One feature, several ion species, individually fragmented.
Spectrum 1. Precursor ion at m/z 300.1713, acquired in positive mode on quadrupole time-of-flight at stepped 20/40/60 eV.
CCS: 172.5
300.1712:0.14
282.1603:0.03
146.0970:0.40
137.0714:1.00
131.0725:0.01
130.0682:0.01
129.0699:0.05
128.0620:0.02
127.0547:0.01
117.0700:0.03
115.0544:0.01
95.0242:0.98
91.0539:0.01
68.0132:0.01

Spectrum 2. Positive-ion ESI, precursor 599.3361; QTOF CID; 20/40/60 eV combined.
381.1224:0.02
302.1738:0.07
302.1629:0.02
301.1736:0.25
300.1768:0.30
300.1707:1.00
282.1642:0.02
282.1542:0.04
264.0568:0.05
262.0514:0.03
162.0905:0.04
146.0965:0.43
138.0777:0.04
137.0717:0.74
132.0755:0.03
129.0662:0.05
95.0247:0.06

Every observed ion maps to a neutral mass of 299.1640 from 300.1713 as [M+H]+, 299.1644 from 599.3361 as [2M+H]+.
What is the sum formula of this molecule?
C17H21N3O2
Which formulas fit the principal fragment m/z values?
from the [2M+H]+ precursor, 300.1707 C17H22N3O2+; 162.0905 C10H12NO+; 146.0965 C10H12N+; 137.0717 C7H9N2O+; 95.0247 C4H3N2O+
What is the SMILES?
CCCn1cc(C(=O)N2CCc3ccccc3C2CO)cn1
